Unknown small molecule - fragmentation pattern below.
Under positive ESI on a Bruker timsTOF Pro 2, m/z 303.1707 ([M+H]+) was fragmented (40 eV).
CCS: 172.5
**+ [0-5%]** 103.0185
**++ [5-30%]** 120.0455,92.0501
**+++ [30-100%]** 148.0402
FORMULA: C17H22N2O3
SMILES: NC(=O)c1cccc(C(=O)N2CCCC(OCC3CC3)C2)c1
